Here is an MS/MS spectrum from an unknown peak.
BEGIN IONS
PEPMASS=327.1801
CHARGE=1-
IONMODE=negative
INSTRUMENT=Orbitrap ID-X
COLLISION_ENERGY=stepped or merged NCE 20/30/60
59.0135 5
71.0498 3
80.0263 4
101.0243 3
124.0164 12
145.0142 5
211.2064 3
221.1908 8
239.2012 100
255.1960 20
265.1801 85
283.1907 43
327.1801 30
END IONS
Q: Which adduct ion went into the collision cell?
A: [M-H]-
Q: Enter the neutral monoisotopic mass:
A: 328.1886
Q: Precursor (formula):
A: C17H27O6-
Q: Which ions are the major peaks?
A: 283.1907 C16H27O4-; 265.1801 C16H25O3-; 239.2012 C15H27O2-
Q: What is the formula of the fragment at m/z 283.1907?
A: C16H27O4-
Q: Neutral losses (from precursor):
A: CO2 (carbon dioxide) to 283.1907
Q: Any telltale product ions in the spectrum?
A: 59.0135 = acetate or sugar cross-ring ion
Q: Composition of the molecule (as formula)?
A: C17H28O6
Q: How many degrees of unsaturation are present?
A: 4
Q: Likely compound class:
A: Tricarboxylic acids and derivatives
Q: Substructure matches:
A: carboxylic acid, lactone, long alkyl chain
Q: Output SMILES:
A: CCCCCCCCCCC(C(=O)O)C1(C(=O)O)CCC(=O)O1
Q: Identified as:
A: Spiculisporic acid
